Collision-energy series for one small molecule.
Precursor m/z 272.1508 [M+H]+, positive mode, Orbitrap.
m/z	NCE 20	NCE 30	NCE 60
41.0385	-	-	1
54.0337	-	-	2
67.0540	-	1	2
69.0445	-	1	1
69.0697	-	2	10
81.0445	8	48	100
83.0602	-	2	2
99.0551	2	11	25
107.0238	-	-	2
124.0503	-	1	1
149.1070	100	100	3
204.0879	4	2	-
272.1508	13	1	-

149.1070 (C9H13N2+) rules the low-energy spectrum, and 81.0445 (C4H5N2+) rules the high-energy one.
Q: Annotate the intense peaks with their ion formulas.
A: 149.1070 C9H13N2+, 81.0445 C4H5N2+, 69.0697 C5H9+
Q: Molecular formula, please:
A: C14H17N5O
Q: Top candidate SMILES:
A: n1c(CNC(=O)c2cncnc2)ccn1C1CCCC1
